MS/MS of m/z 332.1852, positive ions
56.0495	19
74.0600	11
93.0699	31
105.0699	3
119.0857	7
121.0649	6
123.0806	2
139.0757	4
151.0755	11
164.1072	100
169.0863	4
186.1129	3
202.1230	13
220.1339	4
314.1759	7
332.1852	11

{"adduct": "[M+H]+", "formula": "C19H25NO4", "precursor_ion": "C19H26NO4+", "fragments": "314.1759 C19H24NO3+, 202.1230 C13H16NO+, 164.1072 C10H14NO+, 151.0755 C9H11O2+, 119.0857 C9H11+, 93.0699 C7H9+, 74.0600 C3H8NO+, 56.0495 C3H6N+", "neutral_losses": "H2O (water) to 314.1759", "smiles": "CCc1ccccc1CC(=O)NC1CCOC2(C1)CC(C(=O)O)C2", "instrument": "Orbitrap ID-X", "collision_energy": "20% (normalized)"}
